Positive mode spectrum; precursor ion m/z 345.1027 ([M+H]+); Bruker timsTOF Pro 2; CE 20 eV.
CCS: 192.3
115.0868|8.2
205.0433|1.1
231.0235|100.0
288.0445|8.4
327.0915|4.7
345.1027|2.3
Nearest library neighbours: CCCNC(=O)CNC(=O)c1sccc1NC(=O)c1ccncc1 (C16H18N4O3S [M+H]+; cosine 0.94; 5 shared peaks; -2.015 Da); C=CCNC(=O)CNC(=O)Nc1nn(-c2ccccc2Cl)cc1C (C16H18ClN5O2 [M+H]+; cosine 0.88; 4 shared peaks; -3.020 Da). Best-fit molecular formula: C16H16N4O3S. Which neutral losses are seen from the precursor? H2O (water) to 327.0915. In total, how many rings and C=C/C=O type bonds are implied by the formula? 11. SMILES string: O=C(CNC(=O)c1sccc1NC(=O)c1ccncc1)NC1CC1.
